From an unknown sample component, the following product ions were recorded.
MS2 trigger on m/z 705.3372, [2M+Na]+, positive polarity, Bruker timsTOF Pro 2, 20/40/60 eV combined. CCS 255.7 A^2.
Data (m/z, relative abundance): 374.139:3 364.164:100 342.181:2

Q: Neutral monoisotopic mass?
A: 341.1739
Q: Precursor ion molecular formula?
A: C38H46N6NaO6+
Q: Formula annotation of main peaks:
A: 364.164 C19H23N3NaO3+
Q: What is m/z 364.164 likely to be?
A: C19H23N3NaO3+
Q: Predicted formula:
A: C19H23N3O3
Q: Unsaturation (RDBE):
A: 10
Q: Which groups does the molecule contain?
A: amide, benzene ring, piperidine
Q: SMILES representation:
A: CCC(C(=O)N1CCC(NC(=O)c2ccon2)CC1)c1ccccc1
Q: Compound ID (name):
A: N-[1-(2-phenylbutanoyl)piperidin-4-yl]-1,2-oxazole-3-carboxamide
